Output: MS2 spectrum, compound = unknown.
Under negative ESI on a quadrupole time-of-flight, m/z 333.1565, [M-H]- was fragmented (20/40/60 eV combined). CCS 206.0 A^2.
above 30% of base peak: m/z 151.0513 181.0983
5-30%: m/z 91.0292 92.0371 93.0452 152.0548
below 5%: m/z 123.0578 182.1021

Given [M-H]-, one obtains M = 333.1565 + 1.0073 = 334.1638 Da.
Taking C16H22N4O4 from the 33 candidates at 10 ppm (-1.0 ppm error, RDBE 8).
Which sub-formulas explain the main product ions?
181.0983 C9H13N2O2-, loss of C7H8N2O2
151.0513 C7H7N2O2-, loss of C9H14N2O2
93.0452 C5H5N2-, loss of C11H16N2O4
91.0292 C5H3N2-, loss of C11H18N2O4
Which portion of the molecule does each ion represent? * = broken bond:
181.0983 *C(=O)CNC1(C(N)=O)CCCCC1
151.0513 *Nc1cccc(C(=O)OC)n1
93.0452 *Nc1cccc(*)n1
91.0292 *Nc1cccc(*)n1
Identified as COC(=O)c1cccc(NC(=O)CNC2(C(N)=O)CCCCC2)n1 (molecular formula C16H22N4O4).
